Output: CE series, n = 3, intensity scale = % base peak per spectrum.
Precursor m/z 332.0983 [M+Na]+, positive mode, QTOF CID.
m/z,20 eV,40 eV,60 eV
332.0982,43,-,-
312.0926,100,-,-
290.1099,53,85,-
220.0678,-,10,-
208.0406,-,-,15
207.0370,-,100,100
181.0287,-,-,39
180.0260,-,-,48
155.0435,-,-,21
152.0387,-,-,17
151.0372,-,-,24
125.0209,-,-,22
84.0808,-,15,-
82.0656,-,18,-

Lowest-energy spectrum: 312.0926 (C15H13F2N3NaO+) on top. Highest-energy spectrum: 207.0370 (C10H5F2N2O+) on top.
Q: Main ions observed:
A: 312.0926 C15H13F2N3NaO+, 290.1099 C15H14F2N3O+, 220.0678 C11H8F2N3+, 207.0370 C10H5F2N2O+, 84.0808 C5H10N+, 82.0656 C5H8N+
Q: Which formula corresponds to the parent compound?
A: C15H14F3N3O
Q: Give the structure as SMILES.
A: O=C(c1c[nH]nc1-c1c(F)cccc1F)N1CCCC1CF
